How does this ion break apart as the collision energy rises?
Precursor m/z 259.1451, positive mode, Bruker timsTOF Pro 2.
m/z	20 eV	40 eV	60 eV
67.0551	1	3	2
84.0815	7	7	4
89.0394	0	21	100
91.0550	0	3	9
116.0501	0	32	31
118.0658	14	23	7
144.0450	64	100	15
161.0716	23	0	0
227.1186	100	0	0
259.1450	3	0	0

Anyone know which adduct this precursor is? [M+H]+
Major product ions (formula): 227.1186 C14H15N2O+; 161.0716 C9H9N2O+; 144.0450 C9H6NO+; 118.0658 C8H8N+; 116.0501 C8H6N+
Neutral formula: C15H18N2O2
Q: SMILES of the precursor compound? COC1CCCC1NC(=O)c1cc2ccccc2[nH]1
